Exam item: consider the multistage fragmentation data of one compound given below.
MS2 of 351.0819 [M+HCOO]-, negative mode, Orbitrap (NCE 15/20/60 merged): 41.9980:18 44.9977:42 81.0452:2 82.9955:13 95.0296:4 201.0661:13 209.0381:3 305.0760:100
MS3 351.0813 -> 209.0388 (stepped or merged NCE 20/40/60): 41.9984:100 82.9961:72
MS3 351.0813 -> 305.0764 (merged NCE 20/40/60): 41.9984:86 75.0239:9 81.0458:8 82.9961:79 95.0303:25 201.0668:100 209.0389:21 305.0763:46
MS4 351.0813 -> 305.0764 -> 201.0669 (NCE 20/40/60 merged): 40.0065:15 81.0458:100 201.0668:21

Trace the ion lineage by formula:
C16H16FN2O4S- -(C7H7FO2)-> C9H9N2O2S-
C16H16FN2O4S- -(CH2O2)-> C15H14FN2O2S- -(C4H5FS)-> C11H9N2O2-
{"formula": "C15H15FN2O2S", "smiles": "O=C(NCCCNC(=O)c1ccccc1F)c1cccs1"}
